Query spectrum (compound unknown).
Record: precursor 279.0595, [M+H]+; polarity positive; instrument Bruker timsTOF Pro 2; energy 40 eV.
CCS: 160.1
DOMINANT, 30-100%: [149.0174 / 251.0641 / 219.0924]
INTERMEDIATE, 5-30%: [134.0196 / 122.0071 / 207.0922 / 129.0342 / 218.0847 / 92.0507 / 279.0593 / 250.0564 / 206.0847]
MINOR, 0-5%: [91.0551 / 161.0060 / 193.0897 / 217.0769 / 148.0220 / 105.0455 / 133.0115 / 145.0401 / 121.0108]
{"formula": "C16H10N2OS", "smiles": "O=c1c(=Cc2ccccc2)sc2nc3ccccc3n12"}
